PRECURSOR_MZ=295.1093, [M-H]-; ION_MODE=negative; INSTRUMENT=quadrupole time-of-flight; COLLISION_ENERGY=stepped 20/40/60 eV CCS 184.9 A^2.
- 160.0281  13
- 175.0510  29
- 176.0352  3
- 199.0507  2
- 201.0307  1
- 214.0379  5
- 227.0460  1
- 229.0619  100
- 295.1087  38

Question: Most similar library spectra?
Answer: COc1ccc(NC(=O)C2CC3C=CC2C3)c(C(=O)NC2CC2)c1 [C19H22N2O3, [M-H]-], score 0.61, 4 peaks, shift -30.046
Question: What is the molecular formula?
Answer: C17H16N2O3
Question: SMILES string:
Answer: CN1C(=O)c2ccc(NC(=O)C3CC4C=CC3C4)cc2C1=O
Question: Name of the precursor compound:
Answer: N-(2-methyl-1,3-dioxo-2,3-dihydro-1H-isoindol-5-yl)bicyclo[2.2.1]hept-5-ene-2-carboxamide
